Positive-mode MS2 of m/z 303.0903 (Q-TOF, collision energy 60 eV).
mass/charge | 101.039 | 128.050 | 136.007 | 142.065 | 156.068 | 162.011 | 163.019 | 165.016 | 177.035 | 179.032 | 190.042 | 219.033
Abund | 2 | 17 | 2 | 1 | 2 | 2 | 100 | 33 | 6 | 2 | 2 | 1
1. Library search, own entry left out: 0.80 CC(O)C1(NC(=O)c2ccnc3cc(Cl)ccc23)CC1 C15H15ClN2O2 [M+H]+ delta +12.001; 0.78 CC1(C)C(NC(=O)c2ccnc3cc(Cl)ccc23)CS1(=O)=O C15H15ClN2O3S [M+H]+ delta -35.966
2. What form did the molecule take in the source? [M+H]+
3. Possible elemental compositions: C7H17ClFN6O2P (+2.3 ppm), C8H13F3N4O5 (-2.6 ppm), C16H15ClN2O2 (+2.7 ppm), C15H15N2O3P (+3.3 ppm), C8H16F2N4O4S (-10.0 ppm); 53 CHNOPSFCl formulas within 10 ppm
4. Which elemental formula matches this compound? C16H15ClN2O2
5. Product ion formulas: 128.050 C9H6N+
6. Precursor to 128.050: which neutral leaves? C7H10ClNO2
7. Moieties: amide, alcohol, benzene ring, pyridine, piperidine, aryl chloride
8. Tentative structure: O=C(c1ccnc2cc(Cl)ccc12)N1CCC2(O)CC2C1
